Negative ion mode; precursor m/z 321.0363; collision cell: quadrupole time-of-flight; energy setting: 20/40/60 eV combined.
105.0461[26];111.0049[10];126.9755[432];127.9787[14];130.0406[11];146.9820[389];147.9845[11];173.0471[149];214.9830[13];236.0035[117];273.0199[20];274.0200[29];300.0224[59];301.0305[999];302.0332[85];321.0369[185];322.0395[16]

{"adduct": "[M-H]-", "neutral_mass": "322.0433", "formula": "C14H9ClF2N4O", "precursor_ion": "C14H8ClF2N4O-", "fragments": "301.0305 C14H7ClFN4O-, 173.0471 C8H5N4O-, 146.9820 C6H2ClF2-, 126.9755 C6HClF-", "smiles": "n1nc(NC(=O)c2cc(F)c(Cl)cc2F)n2ccc(C)cc12"}
